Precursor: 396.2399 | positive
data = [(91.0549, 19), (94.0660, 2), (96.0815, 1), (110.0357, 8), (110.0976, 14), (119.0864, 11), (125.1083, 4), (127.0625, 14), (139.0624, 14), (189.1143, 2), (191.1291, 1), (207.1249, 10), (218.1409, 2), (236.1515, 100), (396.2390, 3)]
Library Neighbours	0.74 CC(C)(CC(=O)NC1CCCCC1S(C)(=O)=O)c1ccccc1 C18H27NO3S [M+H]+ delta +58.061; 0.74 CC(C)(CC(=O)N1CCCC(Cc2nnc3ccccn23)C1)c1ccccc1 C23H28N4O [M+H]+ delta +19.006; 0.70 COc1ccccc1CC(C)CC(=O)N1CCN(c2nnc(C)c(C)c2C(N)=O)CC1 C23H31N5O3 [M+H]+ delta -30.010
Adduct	[M+H]+
Neutral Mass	395.2321
Formula	C22H29N5O2
Fragments	236.1515 C11H18N5O+, 139.0624 C5H7N4O+, 127.0625 C4H7N4O+, 110.0976 C7H12N+, 91.0549 C7H7+
Diagnostic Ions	91.0549 = benzyl/tropylium
Smiles	CCC(CC(=O)N1CCC2(CCN(C(=O)c3ncn(C)n3)C2)C1)c1ccccc1
Instrument	Bruker timsTOF Pro 2
Collision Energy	40 eV
Ccs	189.5
